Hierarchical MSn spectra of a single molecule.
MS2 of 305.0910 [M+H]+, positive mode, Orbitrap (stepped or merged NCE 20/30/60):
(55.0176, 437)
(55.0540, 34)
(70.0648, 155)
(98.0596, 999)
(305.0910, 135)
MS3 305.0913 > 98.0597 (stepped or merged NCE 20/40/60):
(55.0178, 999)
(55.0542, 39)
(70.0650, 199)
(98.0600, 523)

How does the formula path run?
C13H13F4N2O2+ -(C8H5F4NO)-> C5H8NO+
Chemical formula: C13H12F4N2O2. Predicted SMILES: O=C1CCCC(C(=O)Nc2ccc(F)c(C(F)(F)F)c2)N1.
